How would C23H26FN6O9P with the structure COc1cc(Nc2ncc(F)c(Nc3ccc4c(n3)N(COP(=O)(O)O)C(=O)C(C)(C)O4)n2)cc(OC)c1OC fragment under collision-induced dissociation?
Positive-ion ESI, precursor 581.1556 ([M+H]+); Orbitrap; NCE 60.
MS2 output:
69.0331:30.8 = C4H5O+
240.0879:57.8
310.0935:73.8
347.0880:56.3
351.0795:46.5
364.0935:38.1
365.0816:100.0
405.1315:62.0
415.1147:46.0
425.1375:33.0
433.1269:65.8
453.1299:30.3
